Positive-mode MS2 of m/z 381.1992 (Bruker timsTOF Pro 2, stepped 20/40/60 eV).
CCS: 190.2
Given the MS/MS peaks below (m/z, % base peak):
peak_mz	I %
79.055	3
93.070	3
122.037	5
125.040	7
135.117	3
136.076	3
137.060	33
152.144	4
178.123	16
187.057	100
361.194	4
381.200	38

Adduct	[M+H]+
Formula	C20H26F2N2O3
Fragments	361.194 C20H26FN2O3+, 187.057 C9H9F2O2+, 152.144 C10H18N+, 125.040 C7H6FO+, 122.037 C7H6O2+
Smiles	C1=CCC2(C1)CN(C(=O)NCc1ccc(OC)c(OC(F)F)c1)C2C(C)C
